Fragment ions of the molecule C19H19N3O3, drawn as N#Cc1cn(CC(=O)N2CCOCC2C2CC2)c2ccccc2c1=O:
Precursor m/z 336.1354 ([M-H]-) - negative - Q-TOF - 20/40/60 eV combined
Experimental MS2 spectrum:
strong (>30%): 169.0409 [C10H5N2O-] 183.0565 [C11H7N2O-] 209.0358 [C12H5N2O2-] 336.1355 [C19H18N3O3-]
medium (5-30%): 153.0454 [C10H5N2-] 182.0488 [C11H6N2O-] 227.0466
weak (<5%): 181.0412 [C11H5N2O-]
Ion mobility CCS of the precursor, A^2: 182.2
